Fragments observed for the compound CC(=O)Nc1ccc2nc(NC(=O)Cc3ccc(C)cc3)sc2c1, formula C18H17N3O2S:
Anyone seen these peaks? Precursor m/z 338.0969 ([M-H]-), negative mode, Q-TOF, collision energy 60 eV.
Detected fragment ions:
<pre>
• 135.002 9
• 136.010 53
• 148.009 5
• 158.035 5
• 162.012 7
• 163.020 3
• 164.005 100
• 174.998 2
• 179.029 51
• 190.008 3
• 206.038 2
</pre>
